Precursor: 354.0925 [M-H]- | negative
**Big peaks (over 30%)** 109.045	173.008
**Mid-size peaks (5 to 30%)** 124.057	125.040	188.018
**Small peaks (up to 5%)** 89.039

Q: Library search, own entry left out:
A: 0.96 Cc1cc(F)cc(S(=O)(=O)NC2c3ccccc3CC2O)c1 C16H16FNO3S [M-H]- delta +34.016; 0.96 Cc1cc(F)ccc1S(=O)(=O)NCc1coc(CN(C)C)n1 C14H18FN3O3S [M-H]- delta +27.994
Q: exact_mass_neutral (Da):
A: 355.1002
Q: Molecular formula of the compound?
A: C15H18FN3O4S
Q: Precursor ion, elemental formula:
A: C15H17FN3O4S-
Q: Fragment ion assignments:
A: 188.018 C7H7FNO2S-; 173.008 C7H6FO2S-; 109.045 C7H6F-; 89.039 C7H5-
Q: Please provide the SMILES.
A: Cc1cc(F)cc(S(=O)(=O)NC(C(=O)O)c2c(C)nn(C)c2C)c1
Q: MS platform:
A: Bruker timsTOF Pro 2
Q: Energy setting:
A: 40 eV
Q: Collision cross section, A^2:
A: 251.4
